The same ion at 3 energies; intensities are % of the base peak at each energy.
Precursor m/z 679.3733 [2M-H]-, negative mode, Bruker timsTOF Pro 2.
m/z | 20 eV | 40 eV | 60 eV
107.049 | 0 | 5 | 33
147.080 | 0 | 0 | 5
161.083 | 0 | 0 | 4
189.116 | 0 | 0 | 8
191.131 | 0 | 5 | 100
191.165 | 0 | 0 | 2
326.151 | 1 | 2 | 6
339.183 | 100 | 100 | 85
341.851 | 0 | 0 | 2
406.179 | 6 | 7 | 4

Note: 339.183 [C19H23N4O2-] is the top peak at low CE, replaced by 191.131 [C10H15N4-] once the energy is high.
Fragments: 339.183 C19H23N4O2-, 191.131 C10H15N4-, 107.049 C7H7O-
Formula: C19H24N4O2
Name: 1-[4-(5-cyclopropyl-1H-1,2,4-triazol-3-yl)piperidin-1-yl]-2-(2-methylphenoxy)ethan-1-one
Smiles: C1CC(c2n[nH]c(C3CC3)n2)CCN1C(=O)COc1ccccc1C
